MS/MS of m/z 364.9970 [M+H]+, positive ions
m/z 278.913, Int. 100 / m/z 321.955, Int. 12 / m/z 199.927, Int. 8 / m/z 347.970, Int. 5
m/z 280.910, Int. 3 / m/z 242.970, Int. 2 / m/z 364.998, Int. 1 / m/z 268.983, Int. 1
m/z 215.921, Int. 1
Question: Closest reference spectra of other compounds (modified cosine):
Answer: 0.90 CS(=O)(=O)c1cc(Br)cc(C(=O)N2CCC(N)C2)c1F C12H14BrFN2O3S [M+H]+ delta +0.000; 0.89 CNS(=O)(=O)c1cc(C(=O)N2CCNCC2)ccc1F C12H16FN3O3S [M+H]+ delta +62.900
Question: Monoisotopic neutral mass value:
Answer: 363.9893
Question: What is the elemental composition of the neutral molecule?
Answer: C12H14BrFN2O3S
Question: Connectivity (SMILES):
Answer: CS(=O)(=O)c1cc(Br)cc(C(=O)N2CCNCC2)c1F
Question: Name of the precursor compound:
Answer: 1-(5-bromo-2-fluoro-3-methanesulfonylbenzoyl)piperazine
Question: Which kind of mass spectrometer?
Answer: Bruker timsTOF Pro 2
Question: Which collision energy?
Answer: 40 eV
Question: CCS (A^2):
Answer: 181.8
